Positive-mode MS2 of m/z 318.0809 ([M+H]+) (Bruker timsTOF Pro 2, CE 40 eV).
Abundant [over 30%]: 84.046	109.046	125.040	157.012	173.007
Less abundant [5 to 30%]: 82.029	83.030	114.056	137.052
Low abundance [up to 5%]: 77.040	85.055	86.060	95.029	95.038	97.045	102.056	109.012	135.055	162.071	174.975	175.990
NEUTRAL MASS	317.0733
PRECURSOR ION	C13H17FNO5S+
FRAGMENTS	173.007 C7H6FO2S+, 157.012 C7H6FOS+, 137.052 C4H11NO2S+, 114.056 C5H8NO2+, 109.046 C7H6F+, 97.045 C6H6F+, 84.046 C4H6NO+, 82.029 C4H4NO+
DIAGNOSTIC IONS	109.046 = fluorobenzyl
FORMULA	C13H16FNO5S
RDBE	6
GROUPS	ester; methoxy; sulfonamide; benzene ring; morpholine; aryl fluoride
SMILES	COC(=O)C1CN(S(=O)(=O)c2ccc(C)cc2F)CCO1
